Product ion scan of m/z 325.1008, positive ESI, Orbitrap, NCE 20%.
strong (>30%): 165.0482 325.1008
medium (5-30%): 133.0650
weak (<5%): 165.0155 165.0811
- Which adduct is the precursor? [M+H]+
- m/z 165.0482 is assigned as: C8H9N2S+
- What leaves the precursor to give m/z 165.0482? C10H8O2
- Provide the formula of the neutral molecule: C18H16N2O2S
- Deduced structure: Cc1ccc2nc(NC(=O)Cc3ccc4c(c3)CCO4)sc2c1
